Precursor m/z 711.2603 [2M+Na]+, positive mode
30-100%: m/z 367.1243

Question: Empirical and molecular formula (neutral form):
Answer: C16H19F3N2O3
Question: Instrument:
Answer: Bruker timsTOF Pro 2
Question: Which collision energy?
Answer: 20 eV
Question: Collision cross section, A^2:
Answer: 250.6
